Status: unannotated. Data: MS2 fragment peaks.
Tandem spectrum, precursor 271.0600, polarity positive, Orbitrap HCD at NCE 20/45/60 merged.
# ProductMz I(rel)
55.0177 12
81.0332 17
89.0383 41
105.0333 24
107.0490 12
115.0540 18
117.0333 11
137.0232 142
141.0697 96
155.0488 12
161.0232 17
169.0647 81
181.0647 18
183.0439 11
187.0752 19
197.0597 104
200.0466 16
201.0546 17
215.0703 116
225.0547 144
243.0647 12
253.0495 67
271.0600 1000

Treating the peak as [M+H]+ leaves a neutral of 271.0600 - 1.0073 = 270.0527 Da.
Mass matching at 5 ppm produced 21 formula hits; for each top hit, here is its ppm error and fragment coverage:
C15H10O5 -0.4 ppm, 100%
C13H12F2O2S +0.4 ppm, 87%
C7H12ClFN4O4 -1.4 ppm, 74%
C9H11N4O4P +3.5 ppm, 63%
Final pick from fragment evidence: C15H10O5, at -0.4 ppm, RDBE 11.
Consistent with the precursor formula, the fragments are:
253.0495 C15H9O4+, loss of water (H2O)
225.0547 C14H9O3+, loss of CH2O2
Structural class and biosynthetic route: Shikimates and Phenylpropanoids / Isoflavonoids
Common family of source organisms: Fabaceae
Answer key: 3',4',7-Trihydroxyisoflavone (C15H10O5); SMILES O=c1c(-c2ccc(O)c(O)c2)coc2cc(O)ccc12
